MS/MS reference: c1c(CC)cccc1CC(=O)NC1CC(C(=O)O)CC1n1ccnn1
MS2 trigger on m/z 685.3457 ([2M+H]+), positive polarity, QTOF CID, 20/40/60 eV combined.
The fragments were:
82.0659 : 10
119.0872 : 7
128.0708 : 33
169.0993 : 4
197.1032 : 10
315.1693 : 6
343.1783 : 100
